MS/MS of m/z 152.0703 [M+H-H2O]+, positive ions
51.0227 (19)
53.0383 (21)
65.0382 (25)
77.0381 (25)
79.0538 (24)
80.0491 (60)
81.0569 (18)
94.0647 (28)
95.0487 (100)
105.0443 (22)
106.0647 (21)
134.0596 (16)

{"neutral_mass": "169.0739", "formula": "C8H11NO3", "neutral_losses": "H2O (water) to 134.0596", "class": "Pyridoxines", "np_class": "Alkaloids > Nicotinic acid alkaloids", "name": "pyridoxine", "smiles": "Cc1ncc(CO)c(CO)c1O", "reported_from": "Homo sapiens, Escherichia coli", "instrument": "Orbitrap ID-X", "collision_energy": "NCE 60"}
